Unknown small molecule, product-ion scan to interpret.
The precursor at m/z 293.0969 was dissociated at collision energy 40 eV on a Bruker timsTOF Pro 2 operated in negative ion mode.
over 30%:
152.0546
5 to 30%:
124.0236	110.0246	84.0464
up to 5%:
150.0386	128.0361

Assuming [M-H]-, what neutral mass results? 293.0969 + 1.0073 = 294.1042 Da.
formula_candidates=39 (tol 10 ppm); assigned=C14H18N2O3S; error=+1.2 ppm; rdbe=7
Reading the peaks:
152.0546 C8H10NS-, loss of C6H7NO3
150.0386 C8H8NS-, loss of C6H9NO3
124.0236 C6H6NS-, loss of C8H11NO3
110.0246 C5H4NO2-, loss of C9H13NOS
84.0464 C4H6NO-, loss of C10H11NO2S
Annotated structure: 2-{[2-(4,5,6,7-tetrahydro-1,3-benzothiazol-2-yl)ethyl]carbamoyl}cyclopropane-1-carboxylic acid (C14H18N2O3S), O=C(O)C1CC1C(=O)NCCc1nc2c(s1)CCCC2
